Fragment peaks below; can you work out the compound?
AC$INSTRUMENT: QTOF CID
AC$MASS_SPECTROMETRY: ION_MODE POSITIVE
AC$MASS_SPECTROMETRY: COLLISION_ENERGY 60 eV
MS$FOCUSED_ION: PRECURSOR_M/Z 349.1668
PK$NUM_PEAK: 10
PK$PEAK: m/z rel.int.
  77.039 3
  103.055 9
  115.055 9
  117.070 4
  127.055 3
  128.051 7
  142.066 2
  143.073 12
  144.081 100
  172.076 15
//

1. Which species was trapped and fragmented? [M+H]+
2. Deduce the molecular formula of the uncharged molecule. C20H20N4O2
3. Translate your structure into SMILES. CCc1nn(Cc2cc3ccccc3n(C)c2=O)c(=O)c(C#N)c1CC
